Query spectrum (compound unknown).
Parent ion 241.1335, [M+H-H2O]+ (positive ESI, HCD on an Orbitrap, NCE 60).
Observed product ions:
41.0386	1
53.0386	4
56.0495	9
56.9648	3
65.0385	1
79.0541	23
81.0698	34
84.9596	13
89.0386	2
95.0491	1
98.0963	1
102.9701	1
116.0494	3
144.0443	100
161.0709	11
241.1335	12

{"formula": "C15H18N2O2", "groups": "amide; primary amine; benzene ring; furan", "smiles": "NCC1CCCC1NC(=O)c1cc2ccccc2o1"}
